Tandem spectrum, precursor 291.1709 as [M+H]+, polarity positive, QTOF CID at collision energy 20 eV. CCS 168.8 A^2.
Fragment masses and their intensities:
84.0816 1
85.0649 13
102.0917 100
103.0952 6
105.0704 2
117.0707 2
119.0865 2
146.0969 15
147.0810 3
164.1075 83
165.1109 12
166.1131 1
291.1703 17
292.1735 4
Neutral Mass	290.1630
Precursor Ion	C16H23N2O3+
Fragments	164.1075 C10H14NO+, 146.0969 C10H12N+, 102.0917 C5H12NO+
Formula	C16H22N2O3
Rdbe	7
Groups	urea; benzene ring
Smiles	O=C(NCC1CCCO1)NCC1Cc2ccccc2CO1
Name	1-{[(3S)-3,4-dihydro-1H-2-benzopyran-3-yl]methyl}-3-[(oxolan-2-yl)methyl]urea
